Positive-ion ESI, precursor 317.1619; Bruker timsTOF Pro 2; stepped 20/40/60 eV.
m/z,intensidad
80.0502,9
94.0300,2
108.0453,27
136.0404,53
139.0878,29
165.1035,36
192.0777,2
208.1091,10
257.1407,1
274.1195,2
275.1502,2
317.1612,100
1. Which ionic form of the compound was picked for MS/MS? [M+NH4]+
2. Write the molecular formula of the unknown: C16H17N3O3
3. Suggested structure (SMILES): O=C(C1Cc2ccccc21)N1CCC(c2n[nH]c(=O)o2)CC1
